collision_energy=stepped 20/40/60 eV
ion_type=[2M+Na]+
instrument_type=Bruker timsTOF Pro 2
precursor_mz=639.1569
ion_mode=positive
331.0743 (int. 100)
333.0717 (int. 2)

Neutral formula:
C14H14ClFN4O
Any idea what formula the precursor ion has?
C28H28Cl2F2N8NaO2+
